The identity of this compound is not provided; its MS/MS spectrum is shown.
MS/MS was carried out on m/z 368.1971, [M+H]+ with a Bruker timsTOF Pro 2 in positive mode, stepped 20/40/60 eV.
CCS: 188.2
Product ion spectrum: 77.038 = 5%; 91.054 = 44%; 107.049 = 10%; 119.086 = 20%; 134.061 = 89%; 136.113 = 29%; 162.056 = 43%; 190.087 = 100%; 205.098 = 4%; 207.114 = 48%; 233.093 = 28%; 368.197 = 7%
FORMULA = C21H25N3O3
SMILES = CC(CNC(=O)NCCCN1C(=O)COc2ccccc21)c1ccccc1
NAME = 3-[3-(3-oxo-3,4-dihydro-2H-1,4-benzoxazin-4-yl)propyl]-1-(2-phenylpropyl)urea
